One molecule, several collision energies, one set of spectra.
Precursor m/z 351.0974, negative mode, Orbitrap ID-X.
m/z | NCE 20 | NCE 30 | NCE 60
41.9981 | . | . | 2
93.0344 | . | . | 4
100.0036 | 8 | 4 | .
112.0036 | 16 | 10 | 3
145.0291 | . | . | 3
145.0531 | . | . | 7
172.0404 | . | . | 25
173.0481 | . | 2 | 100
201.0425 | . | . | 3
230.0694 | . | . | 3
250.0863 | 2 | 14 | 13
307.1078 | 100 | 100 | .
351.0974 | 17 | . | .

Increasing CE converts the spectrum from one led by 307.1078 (C18H15N2O3-) to one led by 173.0481 (C10H7NO2-).
Q: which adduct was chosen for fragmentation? [M-H]-. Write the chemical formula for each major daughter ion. 307.1078 C18H15N2O3-; 250.0863 C16H12NO2-; 173.0481 C10H7NO2-; 172.0404 C10H6NO2-. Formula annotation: C19H16N2O5. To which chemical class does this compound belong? Amino acids, peptides, and analogues. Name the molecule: Roxadustat. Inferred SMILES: c12ccc(Oc3ccccc3)cc1c(C)nc(C(=O)NCC(=O)O)c2O.
